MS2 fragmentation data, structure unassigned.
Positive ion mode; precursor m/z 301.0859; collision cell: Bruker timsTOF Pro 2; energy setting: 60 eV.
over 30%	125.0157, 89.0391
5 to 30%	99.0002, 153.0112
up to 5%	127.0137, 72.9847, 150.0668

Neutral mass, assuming [M+H]+: 301.0859 - 1.0073 = 300.0786 Da.
Mass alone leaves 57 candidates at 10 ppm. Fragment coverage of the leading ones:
C11H14FN4O3P -0.4 ppm, 100%
C8H12F4N6S +2.0 ppm, 100%
C12H16N2O5S +2.1 ppm, 100%
C15H13ClN4O +2.8 ppm, 99%
Candidates C15H13ClN4O and C8H12F4N6S explain the spectrum equally; C15H13ClN4O is correct (+2.8 ppm, RDBE 11).
Fragment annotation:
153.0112 C8H6ClO+, loss of C7H8N4
125.0157 C7H6Cl+, loss of C8H8N4O; chlorobenzyl
89.0391 C7H5+, loss of C8H9ClN4O
Rough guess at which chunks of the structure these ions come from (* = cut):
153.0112 *C(=O)c1ccc(Cl)cc1C
125.0157 *c1ccc(Cl)cc1C
89.0391 *c1ccc(*)c(C)c1
ID: Cc1cc(Cl)ccc1C(=O)N=c1ccnc2n(C)[nH]cc1-2  FORMULA: C15H13ClN4O
